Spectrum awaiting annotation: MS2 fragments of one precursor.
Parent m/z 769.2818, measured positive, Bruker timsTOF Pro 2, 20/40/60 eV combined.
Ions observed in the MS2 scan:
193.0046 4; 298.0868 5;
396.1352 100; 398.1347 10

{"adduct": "[2M+Na]+", "formula": "C19H23N3O3S", "groups": "amide, thioether, benzene ring, pyrrolidine", "smiles": "Cc1cc(NC(=O)CSCC(=O)N2CCCC2c2ccccc2C)no1"}
